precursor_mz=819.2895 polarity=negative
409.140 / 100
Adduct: [2M-H]-
Neutral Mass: 410.1478
Formula: C18H18F4N6O
Precursor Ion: C36H35F8N12O2-
Instrument: Bruker timsTOF Pro 2
Collision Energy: 20 eV
Ccs: 262.4
